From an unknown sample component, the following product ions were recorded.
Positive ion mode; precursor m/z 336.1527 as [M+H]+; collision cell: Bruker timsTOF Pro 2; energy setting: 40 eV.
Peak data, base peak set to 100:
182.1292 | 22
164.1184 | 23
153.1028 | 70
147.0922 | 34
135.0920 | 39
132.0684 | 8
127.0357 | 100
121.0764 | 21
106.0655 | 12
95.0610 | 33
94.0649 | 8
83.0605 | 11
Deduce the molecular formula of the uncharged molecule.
C17H19F2N3O2
Structure, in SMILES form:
Cn1cc(C2CN(C(=O)Cc3cc(F)ccc3F)CC2CO)cn1
Compound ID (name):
2-(2,5-difluorophenyl)-1-[(3S,4R)-3-(hydroxymethyl)-4-(1-methyl-1H-pyrazol-4-yl)pyrrolidin-1-yl]ethan-1-one
